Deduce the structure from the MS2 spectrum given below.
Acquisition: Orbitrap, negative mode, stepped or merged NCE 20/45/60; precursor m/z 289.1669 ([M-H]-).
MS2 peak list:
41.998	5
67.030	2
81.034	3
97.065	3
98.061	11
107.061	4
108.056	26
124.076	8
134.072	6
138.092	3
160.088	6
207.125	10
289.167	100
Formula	C15H22N4O2
Smiles	O=C(NC1CCOCC1Nc1ccnc(C)n1)C1CC1C
